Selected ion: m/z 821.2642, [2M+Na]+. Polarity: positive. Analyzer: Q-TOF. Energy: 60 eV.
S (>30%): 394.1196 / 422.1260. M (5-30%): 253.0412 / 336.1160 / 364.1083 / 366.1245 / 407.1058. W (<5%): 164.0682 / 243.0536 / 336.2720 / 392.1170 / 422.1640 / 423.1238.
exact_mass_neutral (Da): 399.1365
Precursor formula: C38H42N10NaO6S2+
Which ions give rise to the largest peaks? 422.1260 C19H21N5NaO3S+; 253.0412 C12H10N2NaOS+
m/z 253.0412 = C12H10N2NaOS+
Which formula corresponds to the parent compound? C19H21N5O3S
Q: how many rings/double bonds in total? 12
Which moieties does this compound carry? amide, methoxy, benzene ring, thiazole
Annotation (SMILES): COc1ccc(C)cc1-c1csc(NC(=O)c2cn(CC3(C)COC3)nn2)n1
